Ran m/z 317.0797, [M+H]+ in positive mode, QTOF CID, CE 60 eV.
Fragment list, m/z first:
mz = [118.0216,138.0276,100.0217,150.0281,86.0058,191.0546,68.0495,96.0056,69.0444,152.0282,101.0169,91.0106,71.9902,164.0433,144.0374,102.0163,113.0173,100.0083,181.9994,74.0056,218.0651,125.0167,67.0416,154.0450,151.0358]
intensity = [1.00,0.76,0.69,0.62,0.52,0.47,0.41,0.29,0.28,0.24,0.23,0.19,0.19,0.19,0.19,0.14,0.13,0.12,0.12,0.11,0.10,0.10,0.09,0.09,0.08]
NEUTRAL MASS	316.0718
PRECURSOR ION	C11H12F3N6S+
FRAGMENTS	191.0546 C6H6F3N4+, 152.0282 C6H6N3S+, 150.0281 C4H3F3N3+, 138.0276 C3H3F3N3+, 118.0216 C3H2F2N3+
FORMULA	C11H11F3N6S
RDBE	8
GROUPS	aniline nitrogen; trifluoromethyl
SMILES	FC(F)(F)c1nnc2n1CCN(c1nc(C3CC3)ns1)C2
